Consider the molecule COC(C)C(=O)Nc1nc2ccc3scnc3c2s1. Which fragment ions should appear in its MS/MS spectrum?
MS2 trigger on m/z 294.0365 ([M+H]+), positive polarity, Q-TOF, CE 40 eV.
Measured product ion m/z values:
5-30%: [165.978; 174.025; 175.023; 180.989; 192.989 [C8H5N2S2+]]
>30%: [207.005; 208.000 [C8H6N3S2+]; 234.016 [C10H8N3S2+]]
CCS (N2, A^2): 163.9
